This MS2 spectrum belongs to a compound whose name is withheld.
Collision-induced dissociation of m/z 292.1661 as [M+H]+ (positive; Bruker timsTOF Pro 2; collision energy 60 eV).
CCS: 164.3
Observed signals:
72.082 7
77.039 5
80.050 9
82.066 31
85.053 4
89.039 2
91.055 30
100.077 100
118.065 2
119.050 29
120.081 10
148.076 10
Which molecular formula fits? C15H21N3O3. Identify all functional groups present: amide; secondary amine; benzene ring; morpholine. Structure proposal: CNC(=O)c1cccc(CNC(=O)C2NCCOC2C)c1. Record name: (2R,3S)-2-methyl-N-{[3-(methylcarbamoyl)phenyl]methyl}morpholine-3-carboxamide.
